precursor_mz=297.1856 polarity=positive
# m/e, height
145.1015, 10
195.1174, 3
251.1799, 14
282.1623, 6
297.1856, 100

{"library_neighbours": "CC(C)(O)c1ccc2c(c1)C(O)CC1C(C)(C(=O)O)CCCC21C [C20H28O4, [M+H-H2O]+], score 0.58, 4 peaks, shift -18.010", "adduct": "[M+H-2H2O]+", "candidate_formulas": "C13H25F5N4 (-1.5 ppm), C20H28O4 (+2.1 ppm), C18H30F2OS (+2.7 ppm), C10H26F2N6O4 (+3.3 ppm); 11 CHNOPSFCl formulas within 5 ppm", "formula": "C20H28O4", "fragments": "282.1623 C19H22O2+; 251.1799 C19H23+; 145.1015 C11H13+", "instrument": "Orbitrap ID-X", "collision_energy": "NCE 20%"}
